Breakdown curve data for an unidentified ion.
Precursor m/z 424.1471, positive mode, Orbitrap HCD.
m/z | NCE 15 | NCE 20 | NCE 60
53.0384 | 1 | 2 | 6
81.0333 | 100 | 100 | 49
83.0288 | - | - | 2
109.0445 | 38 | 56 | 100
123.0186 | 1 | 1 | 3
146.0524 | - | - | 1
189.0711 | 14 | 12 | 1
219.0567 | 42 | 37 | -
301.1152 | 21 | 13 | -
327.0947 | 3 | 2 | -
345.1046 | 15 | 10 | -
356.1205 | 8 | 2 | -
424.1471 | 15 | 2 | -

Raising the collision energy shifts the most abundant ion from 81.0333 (C5H5O+) to 109.0445 (C7H6F+).
{"adduct": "[M+H]+", "fragments": "301.1152 C17H15F2N2O+; 219.0567 C11H8FN2O2+; 109.0445 C7H6F+; 81.0333 C5H5O+", "formula": "C23H19F2N3O3", "smiles": "O=C(NCc1ccco1)c1cn(Cc2ccc(F)cc2)nc1OCc1ccc(F)cc1"}
